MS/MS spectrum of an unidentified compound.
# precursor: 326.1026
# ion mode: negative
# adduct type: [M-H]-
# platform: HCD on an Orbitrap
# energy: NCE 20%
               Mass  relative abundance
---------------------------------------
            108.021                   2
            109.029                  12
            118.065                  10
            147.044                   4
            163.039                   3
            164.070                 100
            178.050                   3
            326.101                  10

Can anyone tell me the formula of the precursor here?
C18H16NO5-
Note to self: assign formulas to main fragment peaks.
178.050 C9H8NO3-; 164.070 C9H10NO2-; 147.044 C9H7O2-; 118.065 C8H8N-; 109.029 C6H5O2-
What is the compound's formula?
C18H17NO5
What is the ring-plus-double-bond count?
11
Notes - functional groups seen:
carboxylic acid; amide; benzene ring
Elucidated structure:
O=C(O)C(Cc1ccccc1)NC(=O)C1COc2ccccc2O1
